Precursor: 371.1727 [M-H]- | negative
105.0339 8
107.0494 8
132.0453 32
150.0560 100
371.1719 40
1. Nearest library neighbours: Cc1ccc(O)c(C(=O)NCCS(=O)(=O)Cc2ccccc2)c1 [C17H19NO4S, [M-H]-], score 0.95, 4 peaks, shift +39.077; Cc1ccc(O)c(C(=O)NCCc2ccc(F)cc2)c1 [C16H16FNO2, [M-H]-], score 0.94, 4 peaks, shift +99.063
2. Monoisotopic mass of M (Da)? 372.1798
3. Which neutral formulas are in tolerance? C19H24N4O4 (+0.6 ppm), C15H31F2N2O2PS (-3.3 ppm), C19H25ClN6 (-7.9 ppm), C11H25FN6O7 (+8.3 ppm), C21H28ClF3 (-8.6 ppm); 71 CHNOPSFCl formulas within 10 ppm
4. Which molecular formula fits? C19H24N4O4
5. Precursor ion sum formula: C19H23N4O4-
6. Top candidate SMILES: Cc1ccc(C(=O)NCCC(=O)N2CCC(c3nc(C)no3)CC2)c(O)c1
7. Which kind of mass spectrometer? Bruker timsTOF Pro 2
8. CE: 20/40/60 eV combined
9. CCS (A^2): 201.1
